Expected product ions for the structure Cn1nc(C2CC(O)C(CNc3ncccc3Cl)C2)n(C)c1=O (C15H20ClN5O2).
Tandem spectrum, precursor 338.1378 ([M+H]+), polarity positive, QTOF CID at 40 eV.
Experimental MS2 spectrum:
strong (>30%): 192.1138 141.0219
medium (5-30%): 177.0901 164.0827 135.0923 129.0218 126.0668 114.0666 111.9954 94.0653 79.0546 77.0389
weak (<5%): 180.1138 120.0689 108.0813 106.0657
Ion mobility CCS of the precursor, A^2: 184.1
